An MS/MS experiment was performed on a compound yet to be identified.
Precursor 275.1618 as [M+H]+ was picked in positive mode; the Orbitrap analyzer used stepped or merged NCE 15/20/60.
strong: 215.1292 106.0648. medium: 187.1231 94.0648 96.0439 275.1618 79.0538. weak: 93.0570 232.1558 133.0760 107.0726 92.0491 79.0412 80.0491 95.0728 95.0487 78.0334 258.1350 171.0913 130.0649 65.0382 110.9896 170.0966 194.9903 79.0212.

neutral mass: 274.1542
precursor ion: C13H19N6O+
fragments: 232.1558 C12H18N5+; 215.1292 C12H15N4+; 106.0648 C7H8N+; 94.0648 C6H8N+; 93.0570 C6H7N+
neutral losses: CHNO (isocyanic acid) to 232.1558
formula: C13H18N6O
rdbe: 8
groups: urea, pyridine
smiles: CC(C)(NC(N)=O)c1cn(CCc2cccnc2)nn1
